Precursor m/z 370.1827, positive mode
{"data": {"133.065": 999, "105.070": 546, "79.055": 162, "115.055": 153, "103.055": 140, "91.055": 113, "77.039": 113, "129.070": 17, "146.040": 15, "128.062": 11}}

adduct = [M+H]+
formula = C22H24FNO3
fragments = 133.065 C9H9O+; 115.055 C9H7+; 105.070 C8H9+; 103.055 C8H7+; 77.039 C6H5+
smiles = O=C(CC1OCCc2ccccc21)N(c1cccc(F)c1)C1CCOCC1
instrument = Bruker timsTOF Pro 2
collision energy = 60 eV
ccs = 184.3
